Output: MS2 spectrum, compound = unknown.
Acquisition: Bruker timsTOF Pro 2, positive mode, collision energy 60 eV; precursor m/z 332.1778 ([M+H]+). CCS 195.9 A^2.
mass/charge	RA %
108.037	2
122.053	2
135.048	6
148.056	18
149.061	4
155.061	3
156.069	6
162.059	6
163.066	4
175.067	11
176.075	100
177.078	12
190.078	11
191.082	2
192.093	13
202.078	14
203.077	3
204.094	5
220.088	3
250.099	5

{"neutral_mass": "331.1696", "precursor_ion": "C18H23FN3O2+", "fragments": "202.078 C11H9FN3+, 176.075 C10H9FN2+, 148.056 C9H7FN+", "formula": "C18H22FN3O2", "rdbe": "9", "groups": "amide, benzene ring, imidazole, aryl fluoride", "smiles": "O=C(COC1CCCCC1)NCc1ccc(-n2ccnc2)c(F)c1"}
